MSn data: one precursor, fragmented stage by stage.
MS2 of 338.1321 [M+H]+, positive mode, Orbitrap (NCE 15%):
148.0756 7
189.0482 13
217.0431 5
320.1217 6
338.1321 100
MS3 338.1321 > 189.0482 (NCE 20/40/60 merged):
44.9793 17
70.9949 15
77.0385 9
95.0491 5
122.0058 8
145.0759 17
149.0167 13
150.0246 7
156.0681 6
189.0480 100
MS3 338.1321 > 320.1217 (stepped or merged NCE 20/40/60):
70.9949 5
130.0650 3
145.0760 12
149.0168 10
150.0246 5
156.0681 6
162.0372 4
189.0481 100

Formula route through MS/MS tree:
C19H20N3OS+ -(C9H11NO)-> C10H9N2S+
C19H20N3OS+ -(H2O)-> C19H18N3S+
- Determine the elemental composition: C19H19N3OS
- Any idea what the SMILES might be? Cc1cccc(NC(=O)Cc2csc(Nc3ccccc3)n2)c1C
